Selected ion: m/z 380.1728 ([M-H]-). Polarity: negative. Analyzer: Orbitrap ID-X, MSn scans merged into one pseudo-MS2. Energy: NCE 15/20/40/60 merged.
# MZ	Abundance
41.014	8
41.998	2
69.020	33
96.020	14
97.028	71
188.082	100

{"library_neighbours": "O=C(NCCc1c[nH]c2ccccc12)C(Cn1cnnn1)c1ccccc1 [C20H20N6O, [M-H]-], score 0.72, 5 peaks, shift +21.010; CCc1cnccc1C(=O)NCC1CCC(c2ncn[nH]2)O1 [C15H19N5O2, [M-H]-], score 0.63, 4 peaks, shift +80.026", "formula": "C20H23N5O3", "fragments": "96.020 C3H2N3O-", "rdbe": "12", "smiles": "COc1ccc(CCNC(=O)C(Cc2ccccc2)n2cnnn2)cc1OC"}
